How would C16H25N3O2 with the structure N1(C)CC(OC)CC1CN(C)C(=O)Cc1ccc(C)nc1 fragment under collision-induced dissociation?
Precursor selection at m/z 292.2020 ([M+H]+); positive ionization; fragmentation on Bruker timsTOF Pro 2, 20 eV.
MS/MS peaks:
292.2025  999 [C16H26N3O2+], 159.1500  705 [C8H19N2O+], 134.0608  516 [C8H8NO+], 128.1079  493 [C7H14NO+], 96.0819  34 [C6H10N+]
